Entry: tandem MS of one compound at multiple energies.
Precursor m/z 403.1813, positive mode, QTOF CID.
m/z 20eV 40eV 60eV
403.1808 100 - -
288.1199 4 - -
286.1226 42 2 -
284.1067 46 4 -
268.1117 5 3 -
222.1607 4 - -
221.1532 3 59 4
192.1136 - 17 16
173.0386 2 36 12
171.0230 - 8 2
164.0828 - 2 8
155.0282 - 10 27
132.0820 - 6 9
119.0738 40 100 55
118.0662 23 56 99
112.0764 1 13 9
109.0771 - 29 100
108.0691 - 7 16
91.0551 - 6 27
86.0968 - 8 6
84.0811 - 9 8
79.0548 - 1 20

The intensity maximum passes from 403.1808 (C20H27N4O3S+) at low energy to 109.0771 (C6H9N2+) at high energy.
Adduct: [M+H]+
Fragments: 192.1136 C10H14N3O+, 155.0282 C6H7N2OS+, 119.0738 C8H9N+, 118.0662 C8H8N+, 112.0764 C6H10NO+, 109.0771 C6H9N2+, 108.0691 C6H8N2+, 91.0551 C7H7+
Formula: C20H26N4O3S
Smiles: CCN(C(=O)Cn1nc(C)c(S(=O)(=O)N2CCc3ccccc32)c1C)C1CC1
Name: N-cyclopropyl-2-[4-(2,3-dihydro-1H-indole-1-sulfonyl)-3,5-dimethyl-1H-pyrazol-1-yl]-N-ethylacetamide
